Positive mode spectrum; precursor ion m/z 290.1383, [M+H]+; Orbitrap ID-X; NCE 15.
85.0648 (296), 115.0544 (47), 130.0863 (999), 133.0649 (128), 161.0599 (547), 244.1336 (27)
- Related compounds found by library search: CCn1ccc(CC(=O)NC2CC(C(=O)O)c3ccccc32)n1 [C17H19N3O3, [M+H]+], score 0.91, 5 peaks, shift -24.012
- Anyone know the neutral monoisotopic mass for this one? 289.1314
- What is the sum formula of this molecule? C16H19NO4
- Can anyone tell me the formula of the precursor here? C16H20NO4+
- Peak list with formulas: 161.0599 C10H9O2+, 133.0649 C9H9O+, 130.0863 C6H12NO2+, 115.0544 C9H7+, 85.0648 C5H9O+
- What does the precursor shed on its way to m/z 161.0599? C6H11NO2
- Translate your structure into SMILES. O=C(NC1(C(=O)O)CCc2ccccc21)C1CCCCO1
- Name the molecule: 1-(oxane-2-amido)-2,3-dihydro-1H-indene-1-carboxylic acid
